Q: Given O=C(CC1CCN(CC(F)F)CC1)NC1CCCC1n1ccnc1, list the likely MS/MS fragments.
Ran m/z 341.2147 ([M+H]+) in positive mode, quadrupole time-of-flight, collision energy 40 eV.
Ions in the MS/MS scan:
146.078 <1000> = C7H10F2N+
84.081 <522> = C5H10N+
190.104 <514> = C9H14F2NO+
69.045 <282> = C3H5N2+
83.049 <126> = C5H7O+
341.216 <118> = C17H27F2N4O+
273.177 <55> = C14H23F2N2O+
152.119 <46>
192.139 <23> = C12H18NO+
162.110 <22> = C8H14F2N+
